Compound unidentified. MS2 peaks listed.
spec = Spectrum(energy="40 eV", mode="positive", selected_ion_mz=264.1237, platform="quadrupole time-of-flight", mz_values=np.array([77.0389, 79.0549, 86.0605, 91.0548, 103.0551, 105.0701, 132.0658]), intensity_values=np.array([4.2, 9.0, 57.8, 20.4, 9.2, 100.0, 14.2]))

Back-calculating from [M+H]+, 264.1237 - 1.0073 yields a neutral mass of 263.1164 Da.
Searched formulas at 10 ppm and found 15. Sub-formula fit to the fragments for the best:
C14H17NO4 +2.5 ppm, 100%
C8H18N5O3P +6.5 ppm, 96%
C7H14FN7O3 +8.4 ppm, 100%
Parsimony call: C14H17NO4 (+2.5 ppm, RDBE 7) beats C7H14FN7O3, which covers the fragments equally but needs more heteroatom kinds.
Key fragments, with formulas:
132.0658 C5H10NO3+, loss of C9H8O
105.0701 C8H9+, loss of C6H9NO4
103.0551 C8H7+, loss of C6H11NO4
91.0548 C7H7+, loss of C7H11NO4; benzyl/tropylium
86.0605 C4H8NO+, loss of C10H10O3
79.0549 C6H7+, loss of C8H11NO4
77.0389 C6H5+, loss of C8H13NO4; phenyl
Explained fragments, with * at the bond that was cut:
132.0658 *N1CCOCC1C(=O)O
105.0701 *CCc1ccccc1
103.0551 *CCc1ccccc1
91.0548 *Cc1ccccc1
This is 4-(3-phenylpropanoyl)morpholine-3-carboxylic acid (C14H17NO4): O=C(O)C1COCCN1C(=O)CCc1ccccc1
